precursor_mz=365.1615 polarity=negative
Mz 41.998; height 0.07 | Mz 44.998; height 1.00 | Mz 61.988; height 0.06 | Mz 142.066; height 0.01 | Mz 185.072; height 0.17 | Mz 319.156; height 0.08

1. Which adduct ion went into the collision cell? [M+HCOO]-
2. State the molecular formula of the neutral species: C19H20N4O
3. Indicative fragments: 41.998 = cyanate
4. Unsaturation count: 12
5. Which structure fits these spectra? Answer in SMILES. O=C(NCc1cnn2c1CCCC2)c1ccc(-n2cccc2)cc1
6. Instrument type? Orbitrap ID-X, MSn scans merged into one pseudo-MS2
7. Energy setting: NCE 15/20/40/60 merged
